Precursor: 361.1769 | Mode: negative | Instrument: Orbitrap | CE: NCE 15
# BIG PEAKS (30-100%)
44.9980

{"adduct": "[M+HCOO]-", "neutral_mass": "316.1787", "candidate_formulas": "C18H24N2O3 (0.0 ppm), C10H26ClFN6O2 (-0.9 ppm), C8H22F2N8O3 (+1.3 ppm), C13H27F3N2OS (-2.9 ppm), C13H24F4N2O2 (+4.1 ppm); 14 CHNOPSFCl formulas within 5 ppm", "formula": "C18H24N2O3", "smiles": "CNC(=O)c1cccc(C(=O)N2CCC(C3CCOCC3)C2)c1"}
